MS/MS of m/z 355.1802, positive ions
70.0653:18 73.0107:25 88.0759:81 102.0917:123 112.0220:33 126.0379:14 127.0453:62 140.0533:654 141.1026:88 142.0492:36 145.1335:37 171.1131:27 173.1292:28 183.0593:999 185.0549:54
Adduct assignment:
[M+H]+
Enter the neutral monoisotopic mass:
354.1726
Formula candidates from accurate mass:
C16H26N4O3S (+1.0 ppm), C15H30O7S (+4.8 ppm), C22H27O2P (-5.5 ppm); 49 CHNOPSFCl formulas within 10 ppm
Composition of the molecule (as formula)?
C16H26N4O3S
Assign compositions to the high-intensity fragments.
183.0593 C8H11N2OS+; 145.1335 C7H17N2O+; 142.0492 C6H8NO3+; 141.1026 C7H13N2O+; 140.0533 C7H10NS+; 127.0453 C6H9NS+; 102.0917 C5H12NO+; 88.0759 C4H10NO+
SMILES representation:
C1CCN(CCOC)C(=O)CN1C(=O)NCC(C)c1ncc(C)s1
What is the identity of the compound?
4-(2-methoxyethyl)-N-[2-(5-methyl-1,3-thiazol-2-yl)propyl]-3-oxo-1,4-diazepane-1-carboxamide
Which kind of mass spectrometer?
Bruker timsTOF Pro 2
Collision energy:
40 eV
CCS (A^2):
179.6
